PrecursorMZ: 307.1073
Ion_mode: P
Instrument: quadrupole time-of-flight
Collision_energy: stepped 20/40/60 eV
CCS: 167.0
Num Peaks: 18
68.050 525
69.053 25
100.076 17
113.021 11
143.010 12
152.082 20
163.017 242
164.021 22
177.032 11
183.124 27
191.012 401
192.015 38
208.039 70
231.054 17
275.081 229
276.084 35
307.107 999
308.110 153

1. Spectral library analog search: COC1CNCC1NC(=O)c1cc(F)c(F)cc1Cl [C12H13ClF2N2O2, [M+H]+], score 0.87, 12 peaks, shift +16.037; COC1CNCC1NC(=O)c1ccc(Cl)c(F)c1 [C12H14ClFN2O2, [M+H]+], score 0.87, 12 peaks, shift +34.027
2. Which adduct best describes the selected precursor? [M+H]+
3. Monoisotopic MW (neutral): 306.0991
4. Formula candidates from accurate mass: C16H16F2N2S (-0.7 ppm), C9H16FN6O3P (-1.7 ppm), C12H15N6O2P (+2.0 ppm), C13H14F4N2O2 (+2.9 ppm); 52 CHNOPSFCl formulas within 10 ppm
5. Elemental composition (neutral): C13H14F4N2O2
6. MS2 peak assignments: 275.081 C12H11F4N2O+, 208.039 C8H6F4NO+, 68.050 C4H6N+
7. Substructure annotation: amide, methoxy, secondary amine, benzene ring, pyrrolidine, trifluoromethyl, aryl fluoride
8. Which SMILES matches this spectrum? COC1CNCC1NC(=O)c1cccc(C(F)(F)F)c1F
